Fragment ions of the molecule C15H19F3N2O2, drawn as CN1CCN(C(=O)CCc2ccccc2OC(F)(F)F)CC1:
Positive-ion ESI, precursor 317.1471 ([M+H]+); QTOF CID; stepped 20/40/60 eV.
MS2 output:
m/z 317.1476 intensité 61 "C15H20F3N2O2+", m/z 286.1051 intensité 3 "C14H15F3NO2+", m/z 274.1050 intensité 16 "C13H15F3NO2+", m/z 189.0522 intensité 21 "C9H8F3O+", m/z 175.0366 intensité 8 "C8H6F3O+", m/z 169.0458 intensité 2 "C9H7F2O+", m/z 149.0396 intensité 3 "C9H6FO+", m/z 123.0605 intensité 7, m/z 109.0450 intensité 18, m/z 103.0545 intensité 28 "C8H7+", m/z 101.1076 intensité 100 "C5H13N2+", m/z 99.0920 intensité 7 "C5H11N2+", m/z 83.0289 intensité 3, m/z 77.0385 intensité 11 "C6H5+"
